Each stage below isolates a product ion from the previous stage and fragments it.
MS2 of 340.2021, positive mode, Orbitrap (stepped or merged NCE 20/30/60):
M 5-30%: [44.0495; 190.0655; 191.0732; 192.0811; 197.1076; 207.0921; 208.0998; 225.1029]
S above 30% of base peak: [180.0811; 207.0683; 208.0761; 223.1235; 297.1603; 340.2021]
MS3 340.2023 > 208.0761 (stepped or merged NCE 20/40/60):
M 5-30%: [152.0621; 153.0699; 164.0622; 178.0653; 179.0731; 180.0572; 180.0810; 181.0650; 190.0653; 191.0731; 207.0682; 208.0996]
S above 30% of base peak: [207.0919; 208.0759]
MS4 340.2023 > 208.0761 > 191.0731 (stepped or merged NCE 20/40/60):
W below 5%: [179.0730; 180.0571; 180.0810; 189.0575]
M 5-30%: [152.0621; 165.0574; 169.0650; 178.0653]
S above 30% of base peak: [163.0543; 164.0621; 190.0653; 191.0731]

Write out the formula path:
C20H26N3O2+ -(C6H16N2O)-> C14H10NO+ -(HO)-> C14H9N+
ADDUCT	[M+H]+
FORMULA	C20H25N3O2
CLASS	Alkaloids and derivatives > Ergoline and derivatives > Lysergic acids and derivatives
NAME	methylergonovine
SMILES	CCC(CO)NC(=O)C1C=C2c3cccc4[nH]cc(c34)CC2N(C)C1
